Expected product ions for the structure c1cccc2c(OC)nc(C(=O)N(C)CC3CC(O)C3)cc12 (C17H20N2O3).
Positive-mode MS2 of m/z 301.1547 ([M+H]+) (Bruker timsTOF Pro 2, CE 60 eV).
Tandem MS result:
strong (>30%): 143.037 [C9H5NO+] 115.042 [C8H5N+]
medium (5-30%): 158.061 [C10H8NO+]
weak (<5%): 114.034 [C8H4N+] 89.039
CCS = 170.4
